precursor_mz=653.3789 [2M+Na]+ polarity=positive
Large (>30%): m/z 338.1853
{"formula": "C18H25N3O2", "precursor_ion": "C36H50N6NaO4+", "instrument": "Bruker timsTOF Pro 2", "collision_energy": "stepped 20/40/60 eV", "ccs": "259.3"}
